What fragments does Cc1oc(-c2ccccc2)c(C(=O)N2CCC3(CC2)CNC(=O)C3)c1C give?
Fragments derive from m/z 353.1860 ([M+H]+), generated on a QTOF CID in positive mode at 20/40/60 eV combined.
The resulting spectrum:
Mz <- c(77.039, 82.066, 96.081, 105.034, 110.060, 110.097, 113.072, 124.040, 128.062, 138.092, 139.087, 143.086, 171.081, 181.098, 199.076, 353.187)
I <- c(5, 5, 7, 15, 4, 3, 6, 4, 3, 2, 10, 4, 3, 29, 67, 100)
ion <- c("C6H5+", "C5H8N+", "C6H10N+", "C7H5O+", "C6H8NO+", "C7H12N+", NA, NA, "C10H8+", "C8H12NO+", "C7H11N2O+", "C11H11+", "C12H11O+", "C9H13N2O2+", "C13H11O2+", "C21H25N2O3+")
